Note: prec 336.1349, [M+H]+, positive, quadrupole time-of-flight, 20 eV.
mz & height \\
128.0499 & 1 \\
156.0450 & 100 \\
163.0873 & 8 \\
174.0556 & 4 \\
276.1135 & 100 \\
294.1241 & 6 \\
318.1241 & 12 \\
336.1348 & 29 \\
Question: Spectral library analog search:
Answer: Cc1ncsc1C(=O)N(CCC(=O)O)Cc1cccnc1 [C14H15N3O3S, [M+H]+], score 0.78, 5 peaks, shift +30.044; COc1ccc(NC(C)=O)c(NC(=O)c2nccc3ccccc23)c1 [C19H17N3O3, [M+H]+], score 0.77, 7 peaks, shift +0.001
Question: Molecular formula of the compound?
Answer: C19H17N3O3
Question: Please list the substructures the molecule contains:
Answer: amide, methoxy, benzene ring, pyridine
Question: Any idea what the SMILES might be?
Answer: COc1ccc(NC(C)=O)c(NC(=O)c2cccc3cccnc23)c1
